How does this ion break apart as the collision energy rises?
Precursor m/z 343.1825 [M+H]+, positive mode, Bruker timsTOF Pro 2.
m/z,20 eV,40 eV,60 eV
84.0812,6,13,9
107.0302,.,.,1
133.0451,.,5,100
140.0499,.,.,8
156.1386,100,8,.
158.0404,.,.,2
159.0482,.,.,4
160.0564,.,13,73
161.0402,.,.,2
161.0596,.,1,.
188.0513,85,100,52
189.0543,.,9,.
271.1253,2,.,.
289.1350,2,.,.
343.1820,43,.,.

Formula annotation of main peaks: 188.0513 C11H7FNO+, 160.0564 C10H7FN+, 156.1386 C9H18NO+, 84.0812 C5H10N+. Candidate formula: C20H23FN2O2. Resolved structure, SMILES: O=C(c1c[nH]cc1-c1ccc(F)cc1)N1CCC(OC2CCC2)CC1.
